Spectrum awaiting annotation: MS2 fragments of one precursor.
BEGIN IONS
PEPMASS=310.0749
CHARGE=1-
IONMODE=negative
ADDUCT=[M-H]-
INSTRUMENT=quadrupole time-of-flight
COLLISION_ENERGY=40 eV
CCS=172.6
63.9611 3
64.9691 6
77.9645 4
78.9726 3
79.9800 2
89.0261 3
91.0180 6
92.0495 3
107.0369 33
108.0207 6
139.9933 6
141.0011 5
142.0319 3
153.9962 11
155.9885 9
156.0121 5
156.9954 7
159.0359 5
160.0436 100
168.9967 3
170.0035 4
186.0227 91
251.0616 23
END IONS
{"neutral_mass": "311.0827", "precursor_ion": "C14H16NO5S-", "fragments": "251.0616 C12H13NO3S-; 186.0227 C7H8NO3S-; 160.0436 C6H10NO2S-; 156.9954 C6H5O3S-; 155.9885 C6H4O3S-; 153.9962 C6H4NO2S-; 139.9933 C6H4O2S-; 91.0180 C6H3O-", "formula": "C14H17NO5S", "rdbe": "7", "groups": "carboxylic acid; methoxy; sulfonamide; benzene ring", "smiles": "COc1cc(C(=O)O)ccc1S(=O)(=O)NCC=CC1CC1"}
